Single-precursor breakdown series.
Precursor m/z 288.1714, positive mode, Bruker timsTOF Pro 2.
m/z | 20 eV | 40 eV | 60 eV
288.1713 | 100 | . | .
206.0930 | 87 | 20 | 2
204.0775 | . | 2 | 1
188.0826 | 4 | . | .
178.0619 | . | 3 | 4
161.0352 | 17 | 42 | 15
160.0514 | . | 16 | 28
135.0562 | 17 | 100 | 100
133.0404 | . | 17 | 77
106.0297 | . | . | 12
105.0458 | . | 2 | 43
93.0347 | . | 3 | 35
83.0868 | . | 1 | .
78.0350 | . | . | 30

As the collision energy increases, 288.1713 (C16H22N3O2+) gives way to 135.0562 (C7H7N2O+) as the dominant ion.
ADDUCT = [M+H]+
FRAGMENTS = 206.0930 C10H12N3O2+; 161.0352 C8H5N2O2+; 160.0514 C8H6N3O+; 135.0562 C7H7N2O+; 133.0404 C7H5N2O+; 105.0458 C6H5N2+; 93.0347 C6H5O+; 78.0350 C5H4N+
FORMULA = C16H21N3O2
SMILES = CCN(C(=O)c1ccc2oc(N)nc2c1)C1CCCCC1
